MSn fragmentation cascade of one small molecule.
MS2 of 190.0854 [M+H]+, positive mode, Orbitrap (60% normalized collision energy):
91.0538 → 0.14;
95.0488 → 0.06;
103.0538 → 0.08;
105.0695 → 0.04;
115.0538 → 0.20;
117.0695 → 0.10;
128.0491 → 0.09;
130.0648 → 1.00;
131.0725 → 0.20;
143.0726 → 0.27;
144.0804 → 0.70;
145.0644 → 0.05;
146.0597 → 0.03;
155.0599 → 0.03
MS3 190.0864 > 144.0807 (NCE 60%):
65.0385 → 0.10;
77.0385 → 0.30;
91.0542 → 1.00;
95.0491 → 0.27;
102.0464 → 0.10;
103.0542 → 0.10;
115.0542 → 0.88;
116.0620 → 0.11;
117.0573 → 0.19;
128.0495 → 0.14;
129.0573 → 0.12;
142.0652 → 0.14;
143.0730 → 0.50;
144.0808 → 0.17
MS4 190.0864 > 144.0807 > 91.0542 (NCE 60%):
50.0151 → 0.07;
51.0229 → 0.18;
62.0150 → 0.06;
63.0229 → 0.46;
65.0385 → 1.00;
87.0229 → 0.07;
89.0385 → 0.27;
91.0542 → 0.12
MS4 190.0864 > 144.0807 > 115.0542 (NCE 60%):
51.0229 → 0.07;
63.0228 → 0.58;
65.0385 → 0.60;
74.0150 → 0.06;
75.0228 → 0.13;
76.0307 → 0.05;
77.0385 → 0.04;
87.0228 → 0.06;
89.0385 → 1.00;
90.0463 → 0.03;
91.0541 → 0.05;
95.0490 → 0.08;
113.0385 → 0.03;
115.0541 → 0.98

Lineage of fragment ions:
C11H12NO2+ -(CH2O2)-> C10H10N+ -(C3H3N)-> C7H7+
C11H12NO2+ -(CH2O2)-> C10H10N+ -(CH3N)-> C9H7+
1. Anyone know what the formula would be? C11H11NO2
2. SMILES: Cc1cc2ccccc2n1CC(=O)O
